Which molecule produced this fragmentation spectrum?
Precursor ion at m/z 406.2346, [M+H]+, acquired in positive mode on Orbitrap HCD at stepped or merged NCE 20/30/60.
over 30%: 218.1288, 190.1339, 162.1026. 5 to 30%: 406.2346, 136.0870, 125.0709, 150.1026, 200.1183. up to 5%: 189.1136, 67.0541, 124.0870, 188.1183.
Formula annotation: C22H27N7O
Suggested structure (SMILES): Cc1cc(C)nc(N2CCCC(C(=O)Nc3n[nH]c(CCc4ccccc4)n3)C2)n1
